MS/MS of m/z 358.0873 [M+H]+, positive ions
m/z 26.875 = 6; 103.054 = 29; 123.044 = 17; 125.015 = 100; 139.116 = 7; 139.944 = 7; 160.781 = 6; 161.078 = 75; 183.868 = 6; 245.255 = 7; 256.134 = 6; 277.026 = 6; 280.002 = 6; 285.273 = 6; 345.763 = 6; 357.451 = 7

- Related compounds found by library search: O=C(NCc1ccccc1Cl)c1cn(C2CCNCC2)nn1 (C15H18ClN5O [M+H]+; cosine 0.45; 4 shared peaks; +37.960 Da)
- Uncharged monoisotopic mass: 357.0802
- Which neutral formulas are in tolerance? C16H20ClNO4S (-0.4 ppm), C10H19ClF3NO7 (-0.5 ppm), C8H16ClF4N5O4 (-7.5 ppm), C19H16ClNO4 (+9.1 ppm), C13H24ClNO4S2 (-9.8 ppm); 113 CHNOPSFCl formulas within 10 ppm
- So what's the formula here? C16H20ClNO4S
- Annotated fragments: 125.015 C7H6Cl+; 123.044 C7H7O2+; 103.054 C8H7+
- Can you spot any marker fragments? 125.015 = chlorobenzyl
- Calculate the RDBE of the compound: 7
- What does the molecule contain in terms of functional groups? carboxylic acid; sulfonamide; benzene ring; pyrrolidine; aryl chloride
- Deduced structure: O=C(O)C1CC2CCCCC2N1S(=O)(=O)Cc1ccccc1Cl
- State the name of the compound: 1-[(2-chlorophenyl)methanesulfonyl]-octahydro-1H-indole-2-carboxylic acid
- Which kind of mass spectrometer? Bruker timsTOF Pro 2
- CE: 60 eV
- Collision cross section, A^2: 180.5
